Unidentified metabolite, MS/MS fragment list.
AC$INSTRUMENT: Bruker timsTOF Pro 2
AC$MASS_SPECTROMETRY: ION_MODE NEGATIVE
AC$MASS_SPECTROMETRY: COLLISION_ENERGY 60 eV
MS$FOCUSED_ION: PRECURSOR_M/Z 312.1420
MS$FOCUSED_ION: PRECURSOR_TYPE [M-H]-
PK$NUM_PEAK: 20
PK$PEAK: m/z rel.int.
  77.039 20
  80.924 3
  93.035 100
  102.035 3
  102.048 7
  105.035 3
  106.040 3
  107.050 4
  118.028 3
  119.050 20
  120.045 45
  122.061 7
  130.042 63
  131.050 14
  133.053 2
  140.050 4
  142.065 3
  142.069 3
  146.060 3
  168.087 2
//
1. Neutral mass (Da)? 313.1489
2. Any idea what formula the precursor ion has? C16H20F2NO3-
3. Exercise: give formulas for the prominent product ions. 130.042 C9H6O-, 120.045 C7H6NO-, 119.050 C8H7O-, 93.035 C6H5O-, 77.039 C6H5-
4. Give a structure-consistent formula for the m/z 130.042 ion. C9H6O-
5. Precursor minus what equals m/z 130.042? C7H14F2NO2
6. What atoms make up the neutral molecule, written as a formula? C16H21F2NO3
7. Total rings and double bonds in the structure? 6
8. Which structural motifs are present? amide; phenol; alcohol; benzene ring
9. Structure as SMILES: O=C(NC(CO)Cc1ccc(O)cc1)C1CCCC(F)(F)C1
10. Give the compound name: 3,3-difluoro-N-[(2S)-1-hydroxy-3-(4-hydroxyphenyl)propan-2-yl]cyclohexane-1-carboxamide
